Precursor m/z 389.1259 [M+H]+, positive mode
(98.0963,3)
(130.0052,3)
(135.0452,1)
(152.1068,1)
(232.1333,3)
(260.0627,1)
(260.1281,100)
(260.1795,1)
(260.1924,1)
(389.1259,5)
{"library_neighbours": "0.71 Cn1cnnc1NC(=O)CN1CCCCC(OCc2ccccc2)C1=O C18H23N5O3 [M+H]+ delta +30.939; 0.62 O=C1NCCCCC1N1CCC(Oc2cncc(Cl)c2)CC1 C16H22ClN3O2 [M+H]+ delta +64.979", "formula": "C20H21ClN2O4", "fragments": "260.1281 C15H18NO3+; 98.0963 C6H12N+", "smiles": "C1CN(C(=O)C2COc3ccccc3O2)CCC1COc1ccncc1Cl", "instrument": "Orbitrap ID-X", "collision_energy": "NCE 15%"}
